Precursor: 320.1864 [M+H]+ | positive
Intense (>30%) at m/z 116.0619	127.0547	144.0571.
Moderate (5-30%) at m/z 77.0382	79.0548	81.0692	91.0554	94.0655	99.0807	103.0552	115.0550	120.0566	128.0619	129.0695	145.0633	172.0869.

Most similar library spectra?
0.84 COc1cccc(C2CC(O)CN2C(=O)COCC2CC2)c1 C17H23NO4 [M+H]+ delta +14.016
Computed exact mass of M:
319.1784
Possible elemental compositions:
C19H21N5 (-1.8 ppm), C18H25NO4 (+2.4 ppm), C13H26ClN5O2 (+5.1 ppm), C18H26ClN3 (-7.5 ppm); 19 CHNOPSFCl formulas within 10 ppm
Assigned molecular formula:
C18H25NO4
Peak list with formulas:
144.0571 C10H8O+; 128.0619 C10H8+; 127.0547 C10H7+; 116.0619 C9H8+; 115.0550 C9H7+; 103.0552 C8H7+; 79.0548 C6H7+; 77.0382 C6H5+
SMILES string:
COc1cccc(C2CC(O)CN2C(=O)C2OC(C)CC2C)c1
MS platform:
Bruker timsTOF Pro 2
Which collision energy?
60 eV
CCS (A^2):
173.9
